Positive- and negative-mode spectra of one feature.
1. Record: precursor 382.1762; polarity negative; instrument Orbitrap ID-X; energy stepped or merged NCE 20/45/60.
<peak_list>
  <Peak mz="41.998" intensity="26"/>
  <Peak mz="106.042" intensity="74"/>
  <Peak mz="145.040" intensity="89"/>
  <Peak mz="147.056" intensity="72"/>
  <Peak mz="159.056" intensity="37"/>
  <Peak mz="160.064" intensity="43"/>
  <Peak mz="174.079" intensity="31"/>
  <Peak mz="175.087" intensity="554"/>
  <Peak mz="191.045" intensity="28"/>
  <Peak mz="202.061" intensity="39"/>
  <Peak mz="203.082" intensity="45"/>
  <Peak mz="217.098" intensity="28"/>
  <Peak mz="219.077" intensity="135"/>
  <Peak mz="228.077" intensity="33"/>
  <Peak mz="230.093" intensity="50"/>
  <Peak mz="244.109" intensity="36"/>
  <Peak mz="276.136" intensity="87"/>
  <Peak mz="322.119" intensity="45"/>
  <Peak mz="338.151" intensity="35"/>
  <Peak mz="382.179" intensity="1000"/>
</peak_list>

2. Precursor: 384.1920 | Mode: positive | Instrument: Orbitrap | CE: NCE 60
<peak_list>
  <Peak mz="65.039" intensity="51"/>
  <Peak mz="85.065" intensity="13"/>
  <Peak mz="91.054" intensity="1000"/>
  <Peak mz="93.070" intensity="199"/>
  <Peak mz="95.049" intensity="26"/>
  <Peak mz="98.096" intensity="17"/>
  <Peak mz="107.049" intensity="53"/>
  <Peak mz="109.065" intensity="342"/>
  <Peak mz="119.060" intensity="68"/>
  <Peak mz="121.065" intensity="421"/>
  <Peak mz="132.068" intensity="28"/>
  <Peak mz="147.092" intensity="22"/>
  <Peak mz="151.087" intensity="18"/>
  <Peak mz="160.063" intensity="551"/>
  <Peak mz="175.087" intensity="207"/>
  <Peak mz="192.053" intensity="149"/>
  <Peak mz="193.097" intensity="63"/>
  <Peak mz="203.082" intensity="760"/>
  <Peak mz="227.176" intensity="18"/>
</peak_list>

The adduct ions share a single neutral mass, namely 383.1835 from 382.1762 as [M-H]-, 383.1847 from 384.1920 as [M+H]+.
Formula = C21H25N3O4
Fragments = from the [M+H]+ precursor, 203.082 C11H11N2O2+, 160.063 C9H8N2O+, 121.065 C8H9O+, 109.065 C7H9O+, 91.054 C7H7+
Smiles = COc1ccccc1CN(CCO)C(=O)c1ccc2c(c1)NC(=O)C(C)N2C
